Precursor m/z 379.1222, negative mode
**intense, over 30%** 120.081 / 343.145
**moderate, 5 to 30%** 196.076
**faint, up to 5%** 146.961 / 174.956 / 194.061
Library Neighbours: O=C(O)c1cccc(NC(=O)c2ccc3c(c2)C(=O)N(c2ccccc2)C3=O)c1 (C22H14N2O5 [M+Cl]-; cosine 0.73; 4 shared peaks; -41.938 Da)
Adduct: [M+Cl]-
Formula: C22H20N2O2
Neutral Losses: ClH (hydrogen chloride) to 343.145
Smiles: Cc1cccc(C)c1NC(=O)c1ccccc1NC(=O)c1ccccc1
Instrument: Orbitrap ID-X
Collision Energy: stepped or merged NCE 15/20/60
